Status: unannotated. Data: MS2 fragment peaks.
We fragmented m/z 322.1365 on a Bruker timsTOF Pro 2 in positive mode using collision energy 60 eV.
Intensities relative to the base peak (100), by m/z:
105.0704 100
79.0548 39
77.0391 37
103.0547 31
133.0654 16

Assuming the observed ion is [M+H]+, M is 322.1365 - 1.0073 = 321.1292 Da.
How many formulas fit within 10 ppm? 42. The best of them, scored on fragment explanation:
C16H17F2N3O2 +1.1 ppm, 100%
C11H15N9O3 -1.7 ppm, 100%
C19H19N3S -2.3 ppm, 100%
C22H15N3 +8.2 ppm, 100%
On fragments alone C16H17F2N3O2 and C22H15N3 are a draw. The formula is C16H17F2N3O2 (+1.1 ppm, RDBE 9).
Diagnostic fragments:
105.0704 C8H9+, loss of C8H9F2N3O2
103.0547 C8H7+, loss of C8H11F2N3O2
77.0391 C6H5+, loss of C10H13F2N3O2; phenyl
Substructure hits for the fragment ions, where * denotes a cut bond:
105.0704 *c1cc(C)cc(C)c1
103.0547 *c1cc(C)cc(C)c1
Answer: C16H17F2N3O2, Cc1cc(C)cc(C(=O)NC2(c3noc(C(F)F)n3)CCC2)c1
